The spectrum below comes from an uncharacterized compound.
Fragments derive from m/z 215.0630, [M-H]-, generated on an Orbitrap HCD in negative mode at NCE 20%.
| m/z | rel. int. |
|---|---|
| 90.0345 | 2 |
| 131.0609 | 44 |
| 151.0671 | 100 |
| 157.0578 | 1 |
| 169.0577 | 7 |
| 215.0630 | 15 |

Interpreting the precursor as [M-H]- gives M = 215.0630 + 1.0073, i.e. 216.0703 Da.
4 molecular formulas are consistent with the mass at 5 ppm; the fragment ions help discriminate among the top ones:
C4H11ClF2N6 +0.5 ppm, 94%
C12H9FN2O +1.8 ppm, 94%
C9H10F2N2O2 -3.5 ppm, 100%
Discriminating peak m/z 169.0577: C9H10F2N2O2 explains as C8H7F2N2-; C4H11ClF2N6 has no candidate.
Result: C9H10F2N2O2 explains the most MS/MS signal at -3.5 ppm, RDBE 5.
Working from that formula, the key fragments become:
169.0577 C8H7F2N2-, loss of formic acid (or H2O + CO) (CH2O2)
151.0671 C8H8FN2-, loss of CHFO2
131.0609 C8H7N2-, loss of CH2F2O2
Fragmentation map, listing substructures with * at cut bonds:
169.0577 *Cn1nc(C(F)F)c2c1CCC2
Note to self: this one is n1(CC(=O)O)nc(C(F)F)c2c1CCC2, C9H10F2N2O2.
